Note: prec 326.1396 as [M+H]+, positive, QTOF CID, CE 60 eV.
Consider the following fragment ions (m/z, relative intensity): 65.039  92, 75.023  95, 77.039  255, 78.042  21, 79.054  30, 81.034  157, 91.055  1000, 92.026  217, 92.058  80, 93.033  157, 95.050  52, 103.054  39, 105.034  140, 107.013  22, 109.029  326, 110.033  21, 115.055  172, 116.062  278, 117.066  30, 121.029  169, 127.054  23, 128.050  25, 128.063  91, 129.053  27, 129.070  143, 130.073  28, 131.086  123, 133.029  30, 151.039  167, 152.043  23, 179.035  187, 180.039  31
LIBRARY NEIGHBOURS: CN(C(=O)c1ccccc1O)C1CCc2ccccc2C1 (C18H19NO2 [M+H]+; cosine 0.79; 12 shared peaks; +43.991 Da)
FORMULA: C19H19NO4
PRECURSOR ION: C19H20NO4+
FRAGMENTS: 179.035 C9H7O4+; 151.039 C8H7O3+; 121.029 C7H5O2+; 116.062 C9H8+; 115.055 C9H7+; 92.026 C6H4O+; 91.055 C7H7+; 77.039 C6H5+
SMILES: CC1Cc2ccccc2CN1C(=O)c1cccc(OCC(=O)O)c1
NAME: 2-[3-(3-methyl-1,2,3,4-tetrahydroisoquinoline-2-carbonyl)phenoxy]acetic acid
